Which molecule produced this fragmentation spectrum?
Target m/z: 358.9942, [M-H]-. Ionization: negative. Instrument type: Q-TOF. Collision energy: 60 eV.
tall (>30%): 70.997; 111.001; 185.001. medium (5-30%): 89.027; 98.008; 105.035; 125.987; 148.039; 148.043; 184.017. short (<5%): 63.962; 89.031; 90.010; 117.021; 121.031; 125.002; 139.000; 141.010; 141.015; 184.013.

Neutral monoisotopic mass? 360.0005
Parent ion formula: C13H12ClN2O4S2-
Interpret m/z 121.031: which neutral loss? C6H7ClN2O2S2
So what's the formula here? C13H13ClN2O4S2
Number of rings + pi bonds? 8
Connectivity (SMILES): COC(=O)c1ccc(S(=O)(=O)NCCc2cscn2)cc1Cl
